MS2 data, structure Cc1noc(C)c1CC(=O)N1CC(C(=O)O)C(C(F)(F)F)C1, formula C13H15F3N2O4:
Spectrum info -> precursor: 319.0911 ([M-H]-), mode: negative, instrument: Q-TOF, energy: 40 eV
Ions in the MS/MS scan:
+++ [>30%]: [114.0367, 118.0477, 142.0311, 162.0370, 182.0433]
++ [5-30%]: [82.0294, 94.0296, 109.0267, 122.0258]
+ [<5%]: [85.0090, 113.0048, 137.0485, 158.0481, 173.0721]
Ion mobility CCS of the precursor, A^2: 167.4
